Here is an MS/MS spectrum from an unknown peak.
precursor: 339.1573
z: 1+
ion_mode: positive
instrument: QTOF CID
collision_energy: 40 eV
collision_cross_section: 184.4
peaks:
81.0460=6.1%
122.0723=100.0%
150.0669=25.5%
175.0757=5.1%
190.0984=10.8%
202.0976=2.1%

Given [M+H]+, one obtains M = 339.1573 - 1.0073 = 338.1500 Da.
55 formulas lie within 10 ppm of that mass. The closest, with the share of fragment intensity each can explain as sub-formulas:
C11H24Cl2N8 -0.2 ppm, 100%
C17H18N6O2 +2.7 ppm, 100%
C12H19ClN10 +5.2 ppm, 100%
C16H22N2O6 +6.6 ppm, 100%
The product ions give C17H18N6O2 and C11H24Cl2N8 the same support; formula: C17H18N6O2 (+2.7 ppm, RDBE 12).
Subformula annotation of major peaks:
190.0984 C10H12N3O+, loss of C7H7N3O
150.0669 C7H8N3O+, loss of C10H11N3O
122.0723 C6H8N3+, loss of C11H11N3O2
81.0460 C4H5N2+, loss of C13H14N4O2
Substructure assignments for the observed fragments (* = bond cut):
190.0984 *Nc1cc(-c2ccccc2OC)n[nH]1
150.0669 *C(=O)CN(C)c1cnccn1
122.0723 *CN(C)c1cnccn1
81.0460 *c1cnccn1
Assigned: N-[3-(2-methoxyphenyl)-1H-pyrazol-5-yl]-2-[methyl(pyrazin-2-yl)amino]acetamide / C17H18N6O2 / COc1ccccc1-c1cc(NC(=O)CN(C)c2cnccn2)[nH]n1
